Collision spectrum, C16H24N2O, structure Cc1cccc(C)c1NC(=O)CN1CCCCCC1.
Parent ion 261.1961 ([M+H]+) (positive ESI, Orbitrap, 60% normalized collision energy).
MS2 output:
strong (>30%): 58.0649 112.1118
medium (5-30%): 55.0540
weak (<5%): 44.0494
